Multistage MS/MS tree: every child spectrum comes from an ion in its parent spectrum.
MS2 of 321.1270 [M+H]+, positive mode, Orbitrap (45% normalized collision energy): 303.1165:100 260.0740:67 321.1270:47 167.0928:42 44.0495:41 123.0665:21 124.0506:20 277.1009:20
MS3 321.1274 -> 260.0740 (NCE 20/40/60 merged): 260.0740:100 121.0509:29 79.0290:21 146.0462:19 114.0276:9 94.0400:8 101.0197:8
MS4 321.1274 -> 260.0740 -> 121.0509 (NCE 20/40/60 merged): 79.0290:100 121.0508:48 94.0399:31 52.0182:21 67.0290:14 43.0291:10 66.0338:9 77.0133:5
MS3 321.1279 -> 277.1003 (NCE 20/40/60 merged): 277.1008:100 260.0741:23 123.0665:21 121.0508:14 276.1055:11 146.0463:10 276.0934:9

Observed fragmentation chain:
C14H15F2N6O+ -(C2H7NO)-> C12H8F2N5+
C14H15F2N6O+ -(C2H4O)-> C12H11F2N6+
Composition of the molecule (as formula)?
C14H14F2N6O
Top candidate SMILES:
Cn1ncc2c(NCCO)nc(Nc3ccc(F)c(F)c3)nc21
